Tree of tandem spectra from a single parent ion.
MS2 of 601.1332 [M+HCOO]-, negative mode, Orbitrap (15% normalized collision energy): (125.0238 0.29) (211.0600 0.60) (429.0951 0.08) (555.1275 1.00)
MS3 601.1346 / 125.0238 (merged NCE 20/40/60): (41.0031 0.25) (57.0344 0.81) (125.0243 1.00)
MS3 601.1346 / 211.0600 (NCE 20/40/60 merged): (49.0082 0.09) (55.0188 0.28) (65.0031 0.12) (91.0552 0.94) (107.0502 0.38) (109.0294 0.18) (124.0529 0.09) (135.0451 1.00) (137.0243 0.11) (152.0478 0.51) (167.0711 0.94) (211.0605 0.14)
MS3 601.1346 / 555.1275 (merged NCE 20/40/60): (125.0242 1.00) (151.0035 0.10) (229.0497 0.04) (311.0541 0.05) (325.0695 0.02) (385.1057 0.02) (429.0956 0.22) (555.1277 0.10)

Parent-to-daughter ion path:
C32H25O12-, minus C26H20O9 gives C6H5O3-
C32H25O12-, minus CH2O2 gives C31H23O10-
Give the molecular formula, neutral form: C31H24O10
Class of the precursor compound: Biflavonoids and polyflavonoids
Predicted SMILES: COc1ccc(C2Oc3cc(O)cc(O)c3C(=O)C2C2C(=O)c3c(O)cc(O)cc3OC2c2ccc(O)cc2)cc1
Identified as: Sikokianin C
